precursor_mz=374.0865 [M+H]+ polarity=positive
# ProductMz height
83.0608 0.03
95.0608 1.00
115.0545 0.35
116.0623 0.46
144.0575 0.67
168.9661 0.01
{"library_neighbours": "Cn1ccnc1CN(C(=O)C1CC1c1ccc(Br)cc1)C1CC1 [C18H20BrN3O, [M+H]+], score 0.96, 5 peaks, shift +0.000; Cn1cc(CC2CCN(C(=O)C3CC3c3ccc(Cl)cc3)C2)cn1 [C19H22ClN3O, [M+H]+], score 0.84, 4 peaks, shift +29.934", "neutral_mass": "373.0790", "formula": "C18H20BrN3O", "precursor_ion": "C18H21BrN3O+", "groups": "amide; benzene ring; imidazole; aryl bromide", "smiles": "Cn1ccnc1CN(C(=O)C1CC1c1cccc(Br)c1)C1CC1", "instrument": "Bruker timsTOF Pro 2", "collision_energy": "60 eV", "ccs": "185.3"}
